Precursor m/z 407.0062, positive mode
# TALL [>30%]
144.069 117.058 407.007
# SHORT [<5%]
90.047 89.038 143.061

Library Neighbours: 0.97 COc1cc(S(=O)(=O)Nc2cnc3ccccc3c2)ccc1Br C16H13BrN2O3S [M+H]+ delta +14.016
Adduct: [M+H]+
Formula: C17H15BrN2O3S
Smiles: CCOc1cc(S(=O)(=O)Nc2cnc3ccccc3c2)ccc1Br
Instrument: Bruker timsTOF Pro 2
Collision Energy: 20/40/60 eV combined
Ccs: 188.1
